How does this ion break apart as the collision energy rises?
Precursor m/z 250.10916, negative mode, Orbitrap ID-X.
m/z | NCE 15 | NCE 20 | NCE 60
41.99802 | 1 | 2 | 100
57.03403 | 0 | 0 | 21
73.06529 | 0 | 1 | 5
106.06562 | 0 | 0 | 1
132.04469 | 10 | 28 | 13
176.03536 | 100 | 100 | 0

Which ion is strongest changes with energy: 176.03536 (C9H6NO3-) at the low end, 41.99802 (CNO-) at the high end.
Adduct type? [M-H]-. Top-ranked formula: C13H17NO4. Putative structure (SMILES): Cc1cccc(NC(=O)OC(C)(C)C)c1C(=O)O. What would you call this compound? Boc-2-amino-6-methylbenzoic acid.
